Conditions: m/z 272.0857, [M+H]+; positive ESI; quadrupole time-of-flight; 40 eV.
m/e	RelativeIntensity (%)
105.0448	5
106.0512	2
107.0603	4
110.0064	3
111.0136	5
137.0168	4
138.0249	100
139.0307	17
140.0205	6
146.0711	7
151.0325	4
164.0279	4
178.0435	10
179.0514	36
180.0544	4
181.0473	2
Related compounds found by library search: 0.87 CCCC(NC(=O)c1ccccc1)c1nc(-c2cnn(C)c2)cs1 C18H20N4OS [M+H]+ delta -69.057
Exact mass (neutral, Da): 271.0779
Based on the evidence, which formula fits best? C14H13N3OS
Canonical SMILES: Cn1cc(-c2csc(COc3ccccc3)n2)cn1
